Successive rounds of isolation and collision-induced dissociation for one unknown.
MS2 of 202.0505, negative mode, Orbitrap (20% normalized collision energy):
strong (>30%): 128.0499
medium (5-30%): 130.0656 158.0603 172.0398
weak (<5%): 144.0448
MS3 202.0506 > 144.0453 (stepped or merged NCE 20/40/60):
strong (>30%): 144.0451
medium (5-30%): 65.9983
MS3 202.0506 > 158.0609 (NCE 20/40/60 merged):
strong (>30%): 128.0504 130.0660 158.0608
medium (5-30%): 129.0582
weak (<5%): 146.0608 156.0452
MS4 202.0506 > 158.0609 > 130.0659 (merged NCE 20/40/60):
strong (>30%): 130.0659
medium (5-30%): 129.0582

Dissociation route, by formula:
C11H8NO3- -(C2H2O2)-> C9H6NO-
C11H8NO3- -(CO2)-> C10H8NO- -(CO)-> C9H8N-
Q: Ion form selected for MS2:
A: [M-H]-
Q: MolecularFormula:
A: C11H9NO3
Q: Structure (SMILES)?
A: COc1c(C(=O)O)cnc2ccccc12
Q: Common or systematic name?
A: 4-methoxyquinoline-3-carboxylic acid
